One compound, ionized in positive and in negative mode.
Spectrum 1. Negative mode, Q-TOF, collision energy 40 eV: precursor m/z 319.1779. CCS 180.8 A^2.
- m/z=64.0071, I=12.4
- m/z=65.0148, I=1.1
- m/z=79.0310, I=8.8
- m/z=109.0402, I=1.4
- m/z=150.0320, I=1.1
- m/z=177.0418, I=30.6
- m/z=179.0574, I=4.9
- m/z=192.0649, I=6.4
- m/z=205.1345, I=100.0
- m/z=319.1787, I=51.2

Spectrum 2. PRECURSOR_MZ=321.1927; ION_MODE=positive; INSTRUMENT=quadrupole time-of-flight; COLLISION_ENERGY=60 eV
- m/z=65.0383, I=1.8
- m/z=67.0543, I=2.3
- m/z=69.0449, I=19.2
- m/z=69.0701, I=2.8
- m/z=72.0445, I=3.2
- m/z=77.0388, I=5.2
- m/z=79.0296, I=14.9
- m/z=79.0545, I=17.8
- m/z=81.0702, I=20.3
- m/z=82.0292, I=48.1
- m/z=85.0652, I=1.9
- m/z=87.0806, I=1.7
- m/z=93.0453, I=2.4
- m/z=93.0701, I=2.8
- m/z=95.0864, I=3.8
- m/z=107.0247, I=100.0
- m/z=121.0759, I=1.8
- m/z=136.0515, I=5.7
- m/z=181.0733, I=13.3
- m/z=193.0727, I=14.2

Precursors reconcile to 320.1852 from 319.1779 as [M-H]-, 320.1854 from 321.1927 as [M+H]+.
- What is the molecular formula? C16H24N4O3
- Which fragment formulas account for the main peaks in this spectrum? from the [M+H]+ precursor, 193.0727 C8H9N4O2+; 181.0733 C7H9N4O2+; 107.0247 C5H3N2O+; 81.0702 C6H9+; 79.0545 C6H7+
- What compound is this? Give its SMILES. Cn1c(NCC2CCOC2C(C)(C)C)c(C#N)c(=O)n(C)c1=O
